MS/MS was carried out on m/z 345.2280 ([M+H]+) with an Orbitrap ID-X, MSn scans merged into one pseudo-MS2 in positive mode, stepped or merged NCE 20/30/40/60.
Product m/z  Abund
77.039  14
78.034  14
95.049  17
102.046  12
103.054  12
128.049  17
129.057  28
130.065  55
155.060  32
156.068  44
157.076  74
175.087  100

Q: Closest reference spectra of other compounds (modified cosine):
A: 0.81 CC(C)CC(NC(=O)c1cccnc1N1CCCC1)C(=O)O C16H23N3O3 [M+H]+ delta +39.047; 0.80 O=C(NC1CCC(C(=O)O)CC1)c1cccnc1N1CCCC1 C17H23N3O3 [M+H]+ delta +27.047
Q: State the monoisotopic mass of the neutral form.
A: 344.2212
Q: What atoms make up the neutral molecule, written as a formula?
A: C19H28N4O2
Q: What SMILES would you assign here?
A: CC(C)C(=O)NC1CCCN(C(=O)c2cccnc2N2CCCC2)C1
